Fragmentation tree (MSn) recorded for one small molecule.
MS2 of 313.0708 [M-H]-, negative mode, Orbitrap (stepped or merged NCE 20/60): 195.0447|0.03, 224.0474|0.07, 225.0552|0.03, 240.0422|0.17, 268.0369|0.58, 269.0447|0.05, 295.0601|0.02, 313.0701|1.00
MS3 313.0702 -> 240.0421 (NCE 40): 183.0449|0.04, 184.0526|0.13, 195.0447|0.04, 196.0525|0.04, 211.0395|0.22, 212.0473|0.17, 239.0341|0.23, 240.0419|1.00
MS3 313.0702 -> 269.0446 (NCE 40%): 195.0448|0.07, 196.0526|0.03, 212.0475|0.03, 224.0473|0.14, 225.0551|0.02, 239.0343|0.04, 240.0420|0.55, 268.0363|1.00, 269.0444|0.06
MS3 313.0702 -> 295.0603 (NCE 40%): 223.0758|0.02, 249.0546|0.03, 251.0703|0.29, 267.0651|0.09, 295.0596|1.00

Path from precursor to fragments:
C17H13O6- -(C3H5O2)-> C14H8O4-
C17H13O6- -(C2H4O)-> C15H9O5-
C17H13O6- -(H2O)-> C17H11O5-
Deduce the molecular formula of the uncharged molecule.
C17H14O6
Into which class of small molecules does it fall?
Anthracenes / Anthraquinones
Annotated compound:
1,3,8-trihydroxy-6-[(2S)-2-hydroxypropyl]anthracene-9,10-dione
Structure, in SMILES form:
CC(O)Cc1cc(O)c2c(c1)C(=O)c1cc(O)cc(O)c1C2=O
Which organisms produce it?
Penicillium restrictum, Penicillium oxalicum, Echinaster echinophorus and 1 more
